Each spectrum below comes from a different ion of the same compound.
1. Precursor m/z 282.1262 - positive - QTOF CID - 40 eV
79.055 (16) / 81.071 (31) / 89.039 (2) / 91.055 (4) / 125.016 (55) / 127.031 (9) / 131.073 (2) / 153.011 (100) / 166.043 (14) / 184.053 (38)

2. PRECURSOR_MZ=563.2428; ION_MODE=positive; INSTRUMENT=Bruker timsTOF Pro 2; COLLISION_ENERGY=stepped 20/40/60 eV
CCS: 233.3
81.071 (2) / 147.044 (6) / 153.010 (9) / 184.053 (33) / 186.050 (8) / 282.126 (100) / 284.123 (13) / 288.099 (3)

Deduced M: 281.1189 from 282.1262 as [M+H]+; 281.1178 from 563.2428 as [2M+H]+.
MolecularFormula:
C15H20ClNO2
Which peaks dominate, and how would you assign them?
from the [2M+H]+ precursor, 282.126 C15H21ClNO2+, 184.053 C9H11ClNO+, 153.010 C8H6ClO+
Suggested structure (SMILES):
Cc1c(Cl)cccc1C(=O)N(C)C1CCC(O)CC1
